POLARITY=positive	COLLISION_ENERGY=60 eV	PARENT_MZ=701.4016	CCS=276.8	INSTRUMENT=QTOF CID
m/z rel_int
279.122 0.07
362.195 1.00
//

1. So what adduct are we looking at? [2M+Na]+
2. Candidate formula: C19H25N5O
3. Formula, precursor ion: C38H50N10NaO2+
4. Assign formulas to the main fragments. 362.195 C19H25N5NaO+; 279.122 C14H16N4NaO+
5. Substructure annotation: amide; secondary amine; benzene ring; piperidine
6. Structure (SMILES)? c1cccc2c1CC(C)CN2C(=O)c1nnn(C2CCNCC2)c1C
